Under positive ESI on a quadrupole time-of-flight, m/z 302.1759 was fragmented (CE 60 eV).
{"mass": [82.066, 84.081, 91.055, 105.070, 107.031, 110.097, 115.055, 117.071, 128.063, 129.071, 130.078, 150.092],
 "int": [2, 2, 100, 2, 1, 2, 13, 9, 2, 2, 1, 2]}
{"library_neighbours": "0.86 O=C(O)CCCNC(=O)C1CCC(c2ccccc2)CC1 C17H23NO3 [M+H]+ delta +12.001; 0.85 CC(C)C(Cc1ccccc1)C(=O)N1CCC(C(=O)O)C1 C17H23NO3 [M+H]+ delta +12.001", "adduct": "[M+H]+", "neutral_mass": "301.1678", "candidate_formulas": "C11H23N7OS (+0.5 ppm), C18H23NO3 (+2.8 ppm), C16H25F2NS (+3.5 ppm); 17 CHNOPSFCl formulas within 10 ppm", "formula": "C18H23NO3", "rdbe": "8", "groups": "carboxylic acid, amide, benzene ring, pyrrolidine", "name": "1-(1-benzylcyclobutanecarbonyl)-3-methylpyrrolidine-3-carboxylic acid", "smiles": "CC1(C(=O)O)CCN(C(=O)C2(Cc3ccccc3)CCC2)C1"}
